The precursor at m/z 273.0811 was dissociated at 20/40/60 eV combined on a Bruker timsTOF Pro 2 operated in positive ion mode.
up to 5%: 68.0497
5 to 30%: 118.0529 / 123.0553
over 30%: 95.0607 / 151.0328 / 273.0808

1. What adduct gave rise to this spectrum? [M+H]+
2. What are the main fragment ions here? 151.0328 C7H7N2S+, 123.0553 C6H7N2O+, 95.0607 C5H7N2+
3. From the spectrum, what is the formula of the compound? C13H12N4OS
4. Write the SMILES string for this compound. Cn1cc(CC(=O)Nc2ccc3sncc3c2)cn1
